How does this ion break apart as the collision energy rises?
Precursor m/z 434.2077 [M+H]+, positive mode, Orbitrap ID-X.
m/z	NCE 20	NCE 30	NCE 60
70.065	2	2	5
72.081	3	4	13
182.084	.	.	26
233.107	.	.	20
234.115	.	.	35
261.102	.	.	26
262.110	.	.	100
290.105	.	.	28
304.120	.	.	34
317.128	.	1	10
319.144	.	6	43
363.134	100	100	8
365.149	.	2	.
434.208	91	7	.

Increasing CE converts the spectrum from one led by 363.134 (C21H19N2O4+) to one led by 262.110 (C17H14N2O+).
1. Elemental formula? C25H27N3O4
2. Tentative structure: CCC1(O)C(=O)OCc2c1cc1n(c2=O)Cc2c-1nc1ccccc1c2CCNC(C)C
3. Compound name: Belotecan
